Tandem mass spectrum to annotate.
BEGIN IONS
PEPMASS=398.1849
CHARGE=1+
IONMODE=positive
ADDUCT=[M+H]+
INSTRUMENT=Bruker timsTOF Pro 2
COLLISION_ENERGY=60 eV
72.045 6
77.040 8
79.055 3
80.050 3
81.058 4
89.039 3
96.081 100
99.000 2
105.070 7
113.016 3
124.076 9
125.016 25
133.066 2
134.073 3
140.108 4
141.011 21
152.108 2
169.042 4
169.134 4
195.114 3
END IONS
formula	C19H28ClN3O4
smiles	CCOc1cc(Cl)ccc1CNC(=O)N1CCCC(O)(CC(=O)N(C)C)C1
